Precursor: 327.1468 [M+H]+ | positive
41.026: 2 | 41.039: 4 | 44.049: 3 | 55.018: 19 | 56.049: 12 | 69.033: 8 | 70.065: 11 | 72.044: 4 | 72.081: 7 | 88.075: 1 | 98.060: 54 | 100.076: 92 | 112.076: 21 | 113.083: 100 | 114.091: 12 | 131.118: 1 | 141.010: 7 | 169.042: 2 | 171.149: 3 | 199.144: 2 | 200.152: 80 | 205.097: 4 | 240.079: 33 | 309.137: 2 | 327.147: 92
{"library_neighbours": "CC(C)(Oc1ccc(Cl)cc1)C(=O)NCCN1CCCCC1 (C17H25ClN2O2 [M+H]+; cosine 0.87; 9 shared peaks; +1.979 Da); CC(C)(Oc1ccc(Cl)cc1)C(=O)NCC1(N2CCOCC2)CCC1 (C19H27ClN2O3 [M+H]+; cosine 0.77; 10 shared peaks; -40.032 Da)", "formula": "C16H23ClN2O3", "fragments": "240.079 C12H15ClNO2+; 200.152 C10H20N2O2+; 113.083 C6H11NO+; 112.076 C6H10NO+; 100.076 C5H10NO+; 98.060 C5H8NO+; 56.049 C3H6N+; 55.018 C3H3O+", "smiles": "CC(C)(Oc1ccc(Cl)cc1)C(=O)NCCN1CCOCC1", "name": "2-(4-chlorophenoxy)-2-methyl-N-(2-morpholin-4-ylethyl)propanamide", "instrument": "Orbitrap ID-X, MSn scans merged into one pseudo-MS2", "collision_energy": "merged NCE 20/30/40/60"}
